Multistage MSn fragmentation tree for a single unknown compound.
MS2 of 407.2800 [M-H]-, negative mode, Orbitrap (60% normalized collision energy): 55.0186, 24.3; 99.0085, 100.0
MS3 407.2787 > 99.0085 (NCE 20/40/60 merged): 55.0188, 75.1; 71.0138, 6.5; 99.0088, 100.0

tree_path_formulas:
C24H39O5- -(C20H36O2)-> C4H3O3-
1. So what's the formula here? C24H40O5
2. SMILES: C=C1CCC2C(C)(C)C(O)CCC2(C)C1CCC(C)CCOC(=O)CCC(=O)O
